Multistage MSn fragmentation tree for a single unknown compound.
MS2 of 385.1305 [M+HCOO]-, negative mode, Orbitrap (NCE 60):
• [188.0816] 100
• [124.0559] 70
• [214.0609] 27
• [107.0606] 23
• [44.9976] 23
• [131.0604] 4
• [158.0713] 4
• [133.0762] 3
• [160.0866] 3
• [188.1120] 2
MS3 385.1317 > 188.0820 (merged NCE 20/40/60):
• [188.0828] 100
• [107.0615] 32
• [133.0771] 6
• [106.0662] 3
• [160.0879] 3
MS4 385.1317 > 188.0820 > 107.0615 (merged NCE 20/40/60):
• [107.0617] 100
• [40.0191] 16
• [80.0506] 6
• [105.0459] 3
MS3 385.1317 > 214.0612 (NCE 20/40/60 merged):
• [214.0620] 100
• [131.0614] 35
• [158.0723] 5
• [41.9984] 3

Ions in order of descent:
C19H18FN4O4- -(C9H8FNO3)-> C10H10N3O-
C19H18FN4O4- -(C8H10FNO2)-> C11H8N3O2-
1. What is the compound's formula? C18H17FN4O2
2. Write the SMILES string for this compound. Cc1ccn2c(=O)c(NC(=O)Nc3ccc(C)c(F)c3)c(C)nc2c1
